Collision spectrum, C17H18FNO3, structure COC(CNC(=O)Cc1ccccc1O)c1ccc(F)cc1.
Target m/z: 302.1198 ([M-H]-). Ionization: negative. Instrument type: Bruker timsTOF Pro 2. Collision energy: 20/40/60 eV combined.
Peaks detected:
**short (up to 5%)** 106.043 134.037 150.056 270.094
**medium (5 to 30%)** 136.056
**tall (over 30%)** 107.051 133.029 302.120
